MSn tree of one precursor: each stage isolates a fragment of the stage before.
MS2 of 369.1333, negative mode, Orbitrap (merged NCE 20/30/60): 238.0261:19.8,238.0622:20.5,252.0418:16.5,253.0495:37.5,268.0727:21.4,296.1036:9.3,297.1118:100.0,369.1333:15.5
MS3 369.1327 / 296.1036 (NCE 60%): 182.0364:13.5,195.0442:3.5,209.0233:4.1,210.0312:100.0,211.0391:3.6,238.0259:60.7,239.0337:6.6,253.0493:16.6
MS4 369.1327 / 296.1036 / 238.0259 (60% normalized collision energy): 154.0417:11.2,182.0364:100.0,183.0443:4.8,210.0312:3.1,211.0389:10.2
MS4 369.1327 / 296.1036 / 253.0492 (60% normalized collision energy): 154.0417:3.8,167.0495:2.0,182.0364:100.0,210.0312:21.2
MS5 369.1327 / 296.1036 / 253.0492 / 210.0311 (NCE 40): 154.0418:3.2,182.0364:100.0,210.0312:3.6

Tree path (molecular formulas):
C21H21O6-, minus C3H5O2 gives C18H16O4-, minus C4H10 gives C14H6O4-
C21H21O6-, minus C3H5O2 gives C18H16O4-, minus C3H7 gives C15H9O4-, minus C2H3O gives C13H6O3-
1. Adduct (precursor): [M-H]-
2. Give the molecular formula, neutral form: C21H22O6
3. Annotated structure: CCOc1cc2c(C(=O)O)cc3ccc(OC)c(OCC)c3c2cc1OC
